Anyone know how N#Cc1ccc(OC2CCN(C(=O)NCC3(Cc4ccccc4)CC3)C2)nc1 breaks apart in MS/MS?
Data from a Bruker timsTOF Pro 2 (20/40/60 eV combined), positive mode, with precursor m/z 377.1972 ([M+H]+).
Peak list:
tall, > 30 %:
216.078 [C11H10N3O2+], 145.102 [C11H13+], 377.198 [C22H25N4O2+], 70.065 [C4H8N+]
medium, 5–30 %:
117.071 [C9H9+], 91.055 [C7H7+], 233.104 [C11H13N4O2+], 121.040 [C6H5N2O+], 190.098 [C10H12N3O+], 173.072 [C10H9N2O+], 96.045 [C5H6NO+], 105.070 [C8H9+], 130.079 [C10H10+], 103.030 [C6H3N2+], 113.072 [C5H9N2O+], 257.165 [C16H21N2O+]
short, ≤ 5 %:
115.055 [C9H7+], 143.086 [C11H11+], 161.071 [C9H9N2O+], 78.034 [C5H4N+]
